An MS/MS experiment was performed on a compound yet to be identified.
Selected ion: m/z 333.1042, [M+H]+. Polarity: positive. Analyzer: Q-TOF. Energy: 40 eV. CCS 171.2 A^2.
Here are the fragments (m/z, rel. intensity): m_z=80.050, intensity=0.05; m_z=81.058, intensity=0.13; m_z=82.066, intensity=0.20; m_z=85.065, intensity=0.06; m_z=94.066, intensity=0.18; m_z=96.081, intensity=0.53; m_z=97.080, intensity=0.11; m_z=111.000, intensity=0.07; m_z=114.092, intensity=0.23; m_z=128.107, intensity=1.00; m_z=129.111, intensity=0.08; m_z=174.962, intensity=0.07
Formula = C14H21ClN2O3S
Smiles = COC1CC(CN(C)S(=O)(=O)c2cccc(Cl)c2)N(C)C1
